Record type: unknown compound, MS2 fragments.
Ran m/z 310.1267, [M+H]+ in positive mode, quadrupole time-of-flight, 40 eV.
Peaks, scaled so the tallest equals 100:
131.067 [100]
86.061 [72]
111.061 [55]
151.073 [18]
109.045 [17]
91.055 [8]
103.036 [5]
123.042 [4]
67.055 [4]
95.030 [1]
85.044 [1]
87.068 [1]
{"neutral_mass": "309.1188", "fragments": "151.073 C7H10F3+, 131.067 C7H9F2+, 111.061 C7H8F+, 109.045 C7H6F+, 86.061 C4H8NO+", "formula": "C13H18F3NO4", "rdbe": "4", "smiles": "FC(F)(F)C1CCCC(C(=O)N2CCOCC2C(=O)O)C1"}
